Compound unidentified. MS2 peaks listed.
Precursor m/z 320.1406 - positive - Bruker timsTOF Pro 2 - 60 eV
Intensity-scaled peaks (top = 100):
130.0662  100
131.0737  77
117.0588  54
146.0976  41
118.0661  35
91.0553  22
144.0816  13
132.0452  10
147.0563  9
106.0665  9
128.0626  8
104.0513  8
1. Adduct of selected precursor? [M+H]+
2. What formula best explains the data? C19H17N3O2
3. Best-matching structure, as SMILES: CC1Cc2ccccc2N1C(=O)Cn1c(=O)cnc2ccccc21
